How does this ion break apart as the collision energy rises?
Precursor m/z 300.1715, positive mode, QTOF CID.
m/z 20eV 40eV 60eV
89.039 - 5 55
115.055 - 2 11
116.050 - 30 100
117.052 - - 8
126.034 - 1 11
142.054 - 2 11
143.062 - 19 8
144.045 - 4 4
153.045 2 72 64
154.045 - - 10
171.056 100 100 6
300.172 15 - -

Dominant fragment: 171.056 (C10H7N2O+) at low energy, 116.050 (C8H6N+) at high energy.
1. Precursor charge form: [M+H]+
2. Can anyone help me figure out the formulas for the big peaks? 171.056 C10H7N2O+, 153.045 C10H5N2+, 143.062 C9H7N2+, 142.054 C9H6N2+, 126.034 C9H4N+, 116.050 C8H6N+, 89.039 C7H5+
3. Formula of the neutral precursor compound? C17H21N3O2
4. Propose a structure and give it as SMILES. C1C(CC)OCCCN1C(=O)c1ccccc1-c1cn[nH]c1
